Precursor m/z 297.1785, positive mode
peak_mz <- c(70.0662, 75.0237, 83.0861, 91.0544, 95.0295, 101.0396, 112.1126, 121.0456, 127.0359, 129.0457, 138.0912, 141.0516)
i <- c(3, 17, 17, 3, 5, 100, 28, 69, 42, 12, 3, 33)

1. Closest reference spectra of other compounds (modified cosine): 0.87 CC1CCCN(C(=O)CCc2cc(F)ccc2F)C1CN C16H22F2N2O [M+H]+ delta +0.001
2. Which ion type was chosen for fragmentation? [M+H]+
3. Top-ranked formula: C16H22F2N2O
4. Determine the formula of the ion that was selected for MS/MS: C16H23F2N2O+
5. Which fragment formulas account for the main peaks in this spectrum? 141.0516 C8H7F2+; 127.0359 C7H5F2+; 112.1126 C7H14N+
6. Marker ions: 91.0544 = benzyl/tropylium
7. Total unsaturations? 6
8. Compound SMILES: CC1(C)CN(C(=O)CCc2cc(F)ccc2F)CCC1N
9. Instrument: Bruker timsTOF Pro 2
10. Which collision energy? 60 eV
11. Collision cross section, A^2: 164.8
